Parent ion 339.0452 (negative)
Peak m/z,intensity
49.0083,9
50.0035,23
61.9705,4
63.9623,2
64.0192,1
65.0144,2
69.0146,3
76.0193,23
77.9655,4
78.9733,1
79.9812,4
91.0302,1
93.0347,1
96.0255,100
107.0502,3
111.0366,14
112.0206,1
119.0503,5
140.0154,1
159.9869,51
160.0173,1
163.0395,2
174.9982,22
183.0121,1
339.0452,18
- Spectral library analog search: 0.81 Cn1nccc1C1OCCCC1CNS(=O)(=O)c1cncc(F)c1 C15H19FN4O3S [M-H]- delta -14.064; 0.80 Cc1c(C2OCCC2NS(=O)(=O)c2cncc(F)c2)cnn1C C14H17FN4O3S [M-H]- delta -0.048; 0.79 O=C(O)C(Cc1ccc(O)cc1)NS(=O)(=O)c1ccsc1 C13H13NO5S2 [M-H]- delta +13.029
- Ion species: [M-H]-
- Which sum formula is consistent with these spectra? C14H13FN2O5S
- Propose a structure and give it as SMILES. O=C(O)C(Cc1ccc(O)cc1)NS(=O)(=O)c1cncc(F)c1
- MS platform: Orbitrap ID-X, MSn scans merged into one pseudo-MS2
- Energy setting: NCE 20/30/40/45/60 merged
